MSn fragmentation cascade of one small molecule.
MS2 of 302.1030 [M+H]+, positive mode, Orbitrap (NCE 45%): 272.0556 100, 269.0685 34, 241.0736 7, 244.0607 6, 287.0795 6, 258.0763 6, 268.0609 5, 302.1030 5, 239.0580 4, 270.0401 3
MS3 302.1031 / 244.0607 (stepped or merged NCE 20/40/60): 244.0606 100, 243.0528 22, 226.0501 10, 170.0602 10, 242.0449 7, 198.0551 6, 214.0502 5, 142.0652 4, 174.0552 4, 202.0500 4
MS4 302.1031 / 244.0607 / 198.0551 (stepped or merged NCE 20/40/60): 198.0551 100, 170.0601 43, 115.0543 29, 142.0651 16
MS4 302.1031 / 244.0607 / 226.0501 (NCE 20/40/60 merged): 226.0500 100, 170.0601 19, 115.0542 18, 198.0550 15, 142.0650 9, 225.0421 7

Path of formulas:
C16H16NO5+, minus C3H6O gives C13H10NO4+, minus CH2O2 gives C12H8NO2+
C16H16NO5+, minus C3H6O gives C13H10NO4+, minus H2O gives C13H8NO3+
Q: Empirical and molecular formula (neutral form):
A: C16H15NO5
Q: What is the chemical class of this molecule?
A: Organoheterocyclic compounds > Quinolines and derivatives > Benzoquinolines
Q: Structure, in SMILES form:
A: COc1cc2c(c(O)c1OC)c(=O)c1cccc(O)c1n2C
Q: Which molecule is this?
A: 1,5-dihydroxy-2,3-dimethoxy-10-methyl-9-acridone
